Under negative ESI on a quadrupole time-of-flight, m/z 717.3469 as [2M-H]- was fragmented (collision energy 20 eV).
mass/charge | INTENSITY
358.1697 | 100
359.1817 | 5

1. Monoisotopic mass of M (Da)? 359.1766
2. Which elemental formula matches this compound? C17H29NO5S
3. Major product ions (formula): 358.1697 C17H28NO5S-
